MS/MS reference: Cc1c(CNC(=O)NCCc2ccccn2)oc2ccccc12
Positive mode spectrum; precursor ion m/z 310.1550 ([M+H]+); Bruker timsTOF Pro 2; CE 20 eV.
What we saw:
mz,intensity
149.0721,100
145.0656,42
123.0925,13
106.0659,7
310.1564,2
